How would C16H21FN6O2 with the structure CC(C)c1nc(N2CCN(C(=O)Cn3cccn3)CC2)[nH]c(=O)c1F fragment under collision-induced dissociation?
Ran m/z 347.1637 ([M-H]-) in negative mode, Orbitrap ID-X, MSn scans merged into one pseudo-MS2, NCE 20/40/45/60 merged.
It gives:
major (30-100%): 41.998 [CNO-],67.030 [C3H3N2-],170.073 [C7H9FN3O-],194.073 [C9H9FN3O-],196.089 [C9H11FN3O-],222.105 [C11H13FN3O-],239.131 [C11H16FN4O-],347.163 [C16H20FN6O2-]
moderate (5-30%): 41.014,124.051 [C5H6N3O-],127.068 [C6H8FN2-],152.027 [C6H3FN3O-],169.078 [C8H10FN2O-],178.042 [C8H5FN3O-],179.050
minor (0-5%): 40.019 [C2H2N-],58.010,93.046 [C5H5N2-],206.073 [C10H9FN3O-],213.116 [C9H14FN4O-]
